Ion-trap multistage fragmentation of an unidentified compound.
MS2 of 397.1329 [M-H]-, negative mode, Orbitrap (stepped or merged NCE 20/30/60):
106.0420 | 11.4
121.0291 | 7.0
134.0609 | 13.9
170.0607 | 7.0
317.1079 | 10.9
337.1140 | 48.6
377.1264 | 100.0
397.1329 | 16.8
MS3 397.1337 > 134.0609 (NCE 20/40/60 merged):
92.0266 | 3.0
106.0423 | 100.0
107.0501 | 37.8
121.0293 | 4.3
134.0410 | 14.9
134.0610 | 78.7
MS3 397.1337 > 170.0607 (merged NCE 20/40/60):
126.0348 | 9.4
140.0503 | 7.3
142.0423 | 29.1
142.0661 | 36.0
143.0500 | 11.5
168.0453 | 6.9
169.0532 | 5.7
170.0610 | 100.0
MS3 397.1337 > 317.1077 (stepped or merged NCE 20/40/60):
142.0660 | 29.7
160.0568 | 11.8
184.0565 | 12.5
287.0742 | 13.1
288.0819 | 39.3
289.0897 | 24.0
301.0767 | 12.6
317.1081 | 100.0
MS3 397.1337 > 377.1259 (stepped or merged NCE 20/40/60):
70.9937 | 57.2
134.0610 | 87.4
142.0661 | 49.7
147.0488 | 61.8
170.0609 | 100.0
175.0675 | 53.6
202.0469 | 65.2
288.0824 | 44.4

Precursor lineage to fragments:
C20H18F5N2O- -(C12H10F5N)-> C8H8NO-
C20H18F5N2O- -(FH)-> C20H17F4N2O-
1. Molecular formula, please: C20H19F5N2O
2. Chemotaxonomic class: Indoles and derivatives / Tryptamines and derivatives
3. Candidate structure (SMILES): Fc1ccc2c(CCNCc3cccc(OCC(F)(F)C(F)F)c3)c[nH]c2c1
4. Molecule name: Idalopirdine
